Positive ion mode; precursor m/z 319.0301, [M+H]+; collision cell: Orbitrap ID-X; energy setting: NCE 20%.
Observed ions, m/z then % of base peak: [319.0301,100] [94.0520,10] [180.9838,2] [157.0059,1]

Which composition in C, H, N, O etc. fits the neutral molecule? C15H11ClN2O2S
Major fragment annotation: 94.0520 C5H6N2+
Putative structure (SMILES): O=S(=O)(Nc1cccnc1)c1ccc(Cl)c2ccccc12
